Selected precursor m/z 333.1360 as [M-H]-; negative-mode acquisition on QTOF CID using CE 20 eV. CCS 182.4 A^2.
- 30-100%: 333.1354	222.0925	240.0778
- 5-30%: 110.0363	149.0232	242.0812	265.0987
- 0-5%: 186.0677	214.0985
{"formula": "C19H18N4O2", "smiles": "c1cccc(NC(=O)C(Cc2ccccc2)NC(=O)c2cc[nH]n2)c1"}
